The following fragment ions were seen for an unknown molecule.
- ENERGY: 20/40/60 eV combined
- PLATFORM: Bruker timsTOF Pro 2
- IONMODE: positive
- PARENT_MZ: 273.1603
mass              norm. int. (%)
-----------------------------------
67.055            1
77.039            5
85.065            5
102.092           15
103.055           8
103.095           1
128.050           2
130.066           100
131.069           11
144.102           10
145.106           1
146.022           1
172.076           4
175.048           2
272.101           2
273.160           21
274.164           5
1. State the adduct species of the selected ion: [M+H]+
2. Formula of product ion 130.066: C9H8N+
3. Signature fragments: 130.066 = indolylmethyl (quinolinium); 77.039 = phenyl
4. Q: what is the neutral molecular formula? C16H20N2O2
5. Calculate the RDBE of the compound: 8
6. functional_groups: amide; benzene ring; indole
7. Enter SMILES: c12ccccc1[nH]cc2CCC(=O)NC1CCCOC1
8. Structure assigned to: 3-(1H-indol-3-yl)-N-(oxan-3-yl)propanamide
